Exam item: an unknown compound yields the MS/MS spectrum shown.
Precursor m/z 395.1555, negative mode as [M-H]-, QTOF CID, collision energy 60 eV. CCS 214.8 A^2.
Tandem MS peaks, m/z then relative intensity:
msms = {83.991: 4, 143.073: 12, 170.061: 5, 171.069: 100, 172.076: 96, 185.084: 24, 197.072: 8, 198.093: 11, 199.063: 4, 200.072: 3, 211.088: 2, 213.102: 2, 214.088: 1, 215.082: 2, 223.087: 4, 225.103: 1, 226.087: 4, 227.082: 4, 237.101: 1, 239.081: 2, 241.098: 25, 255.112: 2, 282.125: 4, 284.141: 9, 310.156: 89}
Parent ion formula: C21H23N4O2S-. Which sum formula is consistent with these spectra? C21H24N4O2S. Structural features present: amide; phenol; tertiary amine; benzene ring; pyridine; piperazine; thiazole. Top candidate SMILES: Cc1cc(C)c2ncc(C(=O)N3CCN(C(C)c4nccs4)CC3)c(O)c2c1.
